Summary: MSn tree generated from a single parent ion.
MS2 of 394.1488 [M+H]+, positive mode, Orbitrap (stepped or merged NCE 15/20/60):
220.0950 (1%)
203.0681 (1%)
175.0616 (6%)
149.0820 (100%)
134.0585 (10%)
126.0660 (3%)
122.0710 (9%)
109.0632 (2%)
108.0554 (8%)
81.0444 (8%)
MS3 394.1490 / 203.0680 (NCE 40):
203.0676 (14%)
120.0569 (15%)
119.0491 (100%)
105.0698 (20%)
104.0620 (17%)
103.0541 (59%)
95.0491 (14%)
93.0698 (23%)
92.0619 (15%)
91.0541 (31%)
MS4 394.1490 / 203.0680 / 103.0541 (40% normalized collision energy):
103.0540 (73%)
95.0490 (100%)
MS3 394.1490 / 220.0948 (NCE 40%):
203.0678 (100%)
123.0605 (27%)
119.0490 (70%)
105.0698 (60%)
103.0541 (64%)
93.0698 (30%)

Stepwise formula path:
C18H19F3N5O2+, minus C8H9N5O gives C10H10F3O+, minus C2H3F3O gives C8H7+
C18H19F3N5O2+, minus C8H6N4O gives C10H13F3NO+
Based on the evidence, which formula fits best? C18H18F3N5O2
SMILES: Cc1cc2nccc(NC(=O)NCc3ccc(COCC(F)(F)F)cc3)n2n1
